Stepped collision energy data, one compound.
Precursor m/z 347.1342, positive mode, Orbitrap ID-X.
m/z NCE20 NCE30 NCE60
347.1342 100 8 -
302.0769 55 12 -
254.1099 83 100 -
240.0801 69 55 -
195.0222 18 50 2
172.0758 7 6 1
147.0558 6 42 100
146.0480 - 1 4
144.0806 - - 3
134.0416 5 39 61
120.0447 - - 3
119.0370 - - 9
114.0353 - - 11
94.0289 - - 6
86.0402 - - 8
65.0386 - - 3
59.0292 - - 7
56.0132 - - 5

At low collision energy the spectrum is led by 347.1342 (C14H21F2N4O2S+); at high energy, 147.0558 (C8H7N2O+) takes over.
Q: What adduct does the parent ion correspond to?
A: [M+H]+
Q: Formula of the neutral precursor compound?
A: C14H20F2N4O2S
Q: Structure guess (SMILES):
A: CN=S(=O)(c1ccc(NC(=O)N2CCC(F)(F)C2)cc1)N(C)C
Q: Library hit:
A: 3,3-difluoro-N-[4-(trimethyl-S-aminosulfonimidoyl)phenyl]pyrrolidine-1-carboxamide
